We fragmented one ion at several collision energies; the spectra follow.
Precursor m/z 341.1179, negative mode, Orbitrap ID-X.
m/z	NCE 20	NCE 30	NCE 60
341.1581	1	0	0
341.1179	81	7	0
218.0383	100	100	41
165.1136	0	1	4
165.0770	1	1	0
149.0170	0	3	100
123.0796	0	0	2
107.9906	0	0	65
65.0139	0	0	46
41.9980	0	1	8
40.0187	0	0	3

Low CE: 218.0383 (C10H8N3OS-) most intense. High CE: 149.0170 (C7H5N2S-) most intense.
adduct	[M-H]-
fragments	218.0383 C10H8N3OS-; 149.0170 C7H5N2S-; 65.0139 C3HN2-
formula	C16H18N6OS
smiles	C1c2nnc(C(C)C)n2CCN1C(=O)c1cc(-c2cccs2)[nH]n1
name	5-[3-(PROPAN-2-YL)-5H,6H,7H,8H-[1,2,4]TRIAZOLO[4,3-A]PYRAZINE-7-CARBONYL]-3-(THIOPHEN-2-YL)-1H-PYRAZOLE
